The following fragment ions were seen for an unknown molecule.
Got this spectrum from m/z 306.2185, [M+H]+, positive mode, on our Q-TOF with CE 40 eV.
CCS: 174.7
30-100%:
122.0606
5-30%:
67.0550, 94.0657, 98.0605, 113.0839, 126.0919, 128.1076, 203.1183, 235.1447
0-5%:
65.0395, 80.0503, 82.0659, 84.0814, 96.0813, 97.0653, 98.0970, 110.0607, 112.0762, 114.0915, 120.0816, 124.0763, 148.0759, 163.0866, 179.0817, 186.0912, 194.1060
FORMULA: C17H27N3O2
SMILES: COC1CC(CN2CCCC2)N(Cc2ncc(C3CC3)o2)C1
